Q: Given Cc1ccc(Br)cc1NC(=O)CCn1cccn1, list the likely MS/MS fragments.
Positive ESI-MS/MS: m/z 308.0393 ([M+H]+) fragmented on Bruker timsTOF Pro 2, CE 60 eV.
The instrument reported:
{"msms": {"107.0733": [100, "C7H9N+"], "106.0652": [46, "C7H8N+"], "69.0451": [22, "C3H5N2+"], "90.0468": [17, "C7H6+"], "142.0662": [13, "C10H8N+"], "89.0391": [13, "C7H5+"], "160.0770": [13, "C10H10NO+"], "168.9653": [10, "C7H6Br+"], "118.0650": [9, "C8H8N+"], "143.0728": [9, "C10H9N+"], "115.0544": 6, "132.0810": [5, "C9H10N+"], "104.0504": [4, "C7H6N+"]}}
CCS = 163.3
